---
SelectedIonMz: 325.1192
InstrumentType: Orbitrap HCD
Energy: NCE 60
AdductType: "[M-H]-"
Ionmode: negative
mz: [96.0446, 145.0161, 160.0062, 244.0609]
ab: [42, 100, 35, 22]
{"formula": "C18H18N2O4", "precursor_ion": "C18H17N2O4-", "smiles": "CC(C)CNC(=O)c1ccc2c(c1)C(=O)N(Cc1ccco1)C2=O"}
